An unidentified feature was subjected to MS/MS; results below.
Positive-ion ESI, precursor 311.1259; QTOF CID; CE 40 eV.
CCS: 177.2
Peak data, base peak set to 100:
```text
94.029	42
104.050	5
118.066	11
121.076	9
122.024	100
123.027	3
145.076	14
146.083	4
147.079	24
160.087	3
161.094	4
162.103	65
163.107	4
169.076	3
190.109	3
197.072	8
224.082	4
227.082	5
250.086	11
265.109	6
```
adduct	[M+H]+
formula	C15H14N6O2
smiles	Cc1ccc(NC(=O)c2cccnc2O)cc1-n1nnnc1C
